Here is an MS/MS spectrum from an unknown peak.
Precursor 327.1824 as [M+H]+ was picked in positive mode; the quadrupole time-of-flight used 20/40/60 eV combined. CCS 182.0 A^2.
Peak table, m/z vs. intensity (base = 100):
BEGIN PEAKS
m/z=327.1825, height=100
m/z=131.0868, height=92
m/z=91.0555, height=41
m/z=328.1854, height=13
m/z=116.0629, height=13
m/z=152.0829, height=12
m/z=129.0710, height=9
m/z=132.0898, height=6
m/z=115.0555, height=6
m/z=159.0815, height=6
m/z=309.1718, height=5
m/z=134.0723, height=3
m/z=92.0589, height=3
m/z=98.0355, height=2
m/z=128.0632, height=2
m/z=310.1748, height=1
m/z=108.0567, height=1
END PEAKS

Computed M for [M+H]+: 327.1824 - 1.0073 = 326.1751
Candidates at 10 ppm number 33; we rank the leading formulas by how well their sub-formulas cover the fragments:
C18H22N4O2 +2.6 ppm, 93%
C11H19FN10O +7.3 ppm, 92%
C15H23FN4O3 -0.9 ppm, 91%
C15H26N4O2S -7.7 ppm, 91%
Fragment-based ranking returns C18H22N4O2; error = +2.6 ppm, RDBE = 10.
Annotated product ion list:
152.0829 C7H10N3O+, loss of C11H13NO
131.0868 C10H11+, loss of C8H12N4O2
129.0710 C10H9+, loss of C8H14N4O2
116.0629 C9H8+, loss of C9H15N4O2
91.0555 C7H7+, loss of C11H16N4O2
Identified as Cc1ccccc1C1(C(=O)NCC2CCC(c3ncn[nH]3)O2)CC1 (molecular formula C18H22N4O2).
